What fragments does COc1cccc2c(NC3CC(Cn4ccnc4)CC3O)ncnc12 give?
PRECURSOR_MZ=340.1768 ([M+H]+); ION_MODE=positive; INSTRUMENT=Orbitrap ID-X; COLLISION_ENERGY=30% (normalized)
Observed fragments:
(135.0911 12.5) C8H11N2+
(149.0705 9.4) C8H9N2O+
(176.0815 17.5) C9H10N3O+
(254.1286 15.6) C15H16N3O+
(272.1397 100.0) C15H18N3O2+
(340.1771 24.7) C18H22N5O2+
